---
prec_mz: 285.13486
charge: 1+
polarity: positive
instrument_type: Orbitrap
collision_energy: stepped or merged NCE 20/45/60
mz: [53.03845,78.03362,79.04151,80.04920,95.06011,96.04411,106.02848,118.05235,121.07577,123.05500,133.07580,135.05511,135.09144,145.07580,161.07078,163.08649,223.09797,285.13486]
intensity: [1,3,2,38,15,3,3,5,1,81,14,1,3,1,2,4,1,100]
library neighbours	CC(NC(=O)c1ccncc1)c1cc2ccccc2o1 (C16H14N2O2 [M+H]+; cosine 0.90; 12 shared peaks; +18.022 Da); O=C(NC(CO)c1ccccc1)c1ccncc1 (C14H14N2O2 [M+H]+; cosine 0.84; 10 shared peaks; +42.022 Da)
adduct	[M+H]+
neutral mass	284.1273
candidate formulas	C7H18ClFN8O (-0.1 ppm), C15H16N4O2 (+0.9 ppm), C10H19F3N4S (-2.4 ppm); 12 CHNOPSFCl formulas within 5 ppm
formula	C15H16N4O2
fragments	133.07580 C8H9N2+, 123.05500 C6H7N2O+, 118.05235 C7H6N2+, 95.06011 C5H7N2+, 80.04920 C5H6N+
rdbe	10
groups	amide, pyridine, pyrimidine
smiles	O=C(NC1(c2ncccn2)CCOCC1)c1ccncc1
